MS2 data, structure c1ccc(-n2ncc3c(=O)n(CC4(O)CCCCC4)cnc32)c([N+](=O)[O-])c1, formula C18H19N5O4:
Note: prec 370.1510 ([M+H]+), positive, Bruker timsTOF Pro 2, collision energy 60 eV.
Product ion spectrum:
95.0861 , 52 | 130.0530 , 32 | 156.0563 , 20 | 157.0646 , 100 | 158.0481 , 22 | 184.0511 , 36 | 211.0622 , 83 | 212.0693 , 68
Collision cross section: 184.4
